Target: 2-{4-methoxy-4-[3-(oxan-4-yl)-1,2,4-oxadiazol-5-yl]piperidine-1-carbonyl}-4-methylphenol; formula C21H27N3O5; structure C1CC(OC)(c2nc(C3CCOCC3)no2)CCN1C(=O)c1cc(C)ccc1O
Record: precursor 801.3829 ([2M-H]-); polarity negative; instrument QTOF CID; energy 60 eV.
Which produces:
123.0556 / 83 | 148.0515 / 139 | 150.0563 / 684 | 214.0884 / 366 | 234.1253 / 632
257.0932 / 87 | 283.0969 / 540 | 325.1561 / 95 | 368.1624 / 1000 | 400.1896 / 689
Ion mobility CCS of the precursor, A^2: 281.1
